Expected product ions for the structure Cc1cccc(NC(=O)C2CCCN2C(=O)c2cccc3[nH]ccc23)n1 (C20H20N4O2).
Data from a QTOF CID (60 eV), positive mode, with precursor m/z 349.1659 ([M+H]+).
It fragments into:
# m/z	intensidad
89.0388	0.09
116.0499	1.00
144.0451	0.56
CCS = 185.7
